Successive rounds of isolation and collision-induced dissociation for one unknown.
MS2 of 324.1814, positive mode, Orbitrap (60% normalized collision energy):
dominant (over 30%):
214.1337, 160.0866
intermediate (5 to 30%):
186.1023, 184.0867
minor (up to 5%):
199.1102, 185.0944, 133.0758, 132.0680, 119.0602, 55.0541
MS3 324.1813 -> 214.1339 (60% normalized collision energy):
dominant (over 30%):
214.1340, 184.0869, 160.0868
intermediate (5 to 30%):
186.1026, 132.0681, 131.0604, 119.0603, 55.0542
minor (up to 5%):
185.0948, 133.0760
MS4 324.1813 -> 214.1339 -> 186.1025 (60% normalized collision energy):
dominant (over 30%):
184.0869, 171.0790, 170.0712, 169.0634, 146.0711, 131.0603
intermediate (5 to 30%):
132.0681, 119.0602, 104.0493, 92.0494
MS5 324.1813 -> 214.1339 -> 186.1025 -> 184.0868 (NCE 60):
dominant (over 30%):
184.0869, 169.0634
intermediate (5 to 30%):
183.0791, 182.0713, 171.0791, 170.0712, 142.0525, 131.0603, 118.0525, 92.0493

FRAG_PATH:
C18H22N5O+ -(C5H6N2O)-> C13H16N3+ -(C2H4)-> C11H12N3+ -(H2)-> C11H10N3+
1. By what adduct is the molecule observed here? [M+H]+
2. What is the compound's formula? C18H21N5O
3. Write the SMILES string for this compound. Cc1ccc(OCC2CCN(c3nc4ccccc4n3C)C2)nn1
